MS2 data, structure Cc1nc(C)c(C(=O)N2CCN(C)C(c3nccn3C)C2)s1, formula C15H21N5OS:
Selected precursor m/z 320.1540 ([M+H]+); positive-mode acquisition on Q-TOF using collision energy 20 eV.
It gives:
238.1012;100 (C11H16N3OS+), 83.0605;68 (C4H7N2+), 320.1545;58 (C15H22N5OS+), 197.0748;7 (C9H13N2OS+), 140.0167;7 (C6H6NOS+), 240.0994;6, 97.0760;4 (C5H9N2+), 98.0838;3 (C5H10N2+)
CCS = 172.6
